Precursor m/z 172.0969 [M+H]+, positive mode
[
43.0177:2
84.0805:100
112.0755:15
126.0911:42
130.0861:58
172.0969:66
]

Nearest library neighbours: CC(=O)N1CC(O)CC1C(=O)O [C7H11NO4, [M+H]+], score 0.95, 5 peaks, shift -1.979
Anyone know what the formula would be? C8H13NO3
Parent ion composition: C8H14NO3+
Output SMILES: CC(=O)N1CCC(C)(C(=O)O)C1
Which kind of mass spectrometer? Orbitrap ID-X
Which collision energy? 20% (normalized)
